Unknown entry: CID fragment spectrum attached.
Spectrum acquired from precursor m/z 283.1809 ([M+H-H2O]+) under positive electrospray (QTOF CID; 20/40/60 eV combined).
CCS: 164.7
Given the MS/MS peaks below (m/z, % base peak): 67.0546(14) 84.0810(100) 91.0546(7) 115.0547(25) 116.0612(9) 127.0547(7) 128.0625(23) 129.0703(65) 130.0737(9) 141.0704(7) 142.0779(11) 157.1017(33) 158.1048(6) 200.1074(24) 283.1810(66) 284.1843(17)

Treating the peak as [M+H-H2O]+ leaves a neutral of 283.1809 + 17.0033 = 300.1842 Da.
For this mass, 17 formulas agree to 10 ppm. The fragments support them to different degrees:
C9H26FN6O2P +1.0 ppm, 79%
C18H24N2O2 +1.4 ppm, 89%
C8H22F2N8O2 +2.7 ppm, 79%
C8H25FN8OS -4.7 ppm, 66%
C11H21FN8O +6.5 ppm, 78%
Preferred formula C18H24N2O2 -- +1.4 ppm, RDBE 8, strongest fragment support.
With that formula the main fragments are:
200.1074 C13H14NO+, loss of C5H9N
157.1017 C12H13+, loss of C6H10N2O
129.0703 C10H9+, loss of C8H14N2O
115.0547 C9H7+, loss of C9H16N2O
84.0810 C5H10N+, loss of C13H13NO
Portions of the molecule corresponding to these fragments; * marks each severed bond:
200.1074 *C(=O)NCC1CC12CCc1ccccc12
157.1017 *CC1CC12CCc1ccccc12
129.0703 *CC1(*)CCc2ccccc21
115.0547 *C1(*)CCc2ccccc21
Note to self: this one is O=C(NCC(O)C1CC1)NCC1CC12CCc1ccccc12, C18H24N2O2.
